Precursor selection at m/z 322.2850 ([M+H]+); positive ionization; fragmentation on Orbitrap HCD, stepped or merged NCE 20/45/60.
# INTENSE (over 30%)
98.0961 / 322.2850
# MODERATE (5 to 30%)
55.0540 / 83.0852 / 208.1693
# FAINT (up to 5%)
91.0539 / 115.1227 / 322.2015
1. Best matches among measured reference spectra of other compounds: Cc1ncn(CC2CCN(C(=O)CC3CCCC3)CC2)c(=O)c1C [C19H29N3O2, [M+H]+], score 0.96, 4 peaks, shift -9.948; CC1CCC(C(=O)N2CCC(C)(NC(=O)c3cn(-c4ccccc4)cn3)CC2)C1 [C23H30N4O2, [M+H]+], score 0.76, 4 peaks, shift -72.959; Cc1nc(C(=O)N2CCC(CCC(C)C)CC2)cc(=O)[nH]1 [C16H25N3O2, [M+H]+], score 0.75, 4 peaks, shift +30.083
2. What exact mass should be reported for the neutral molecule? 321.2780
3. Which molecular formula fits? C19H35N3O
4. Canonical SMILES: O=C(CC1CCCC1)N1CCC(CN2CCN(C)CC2C)CC1
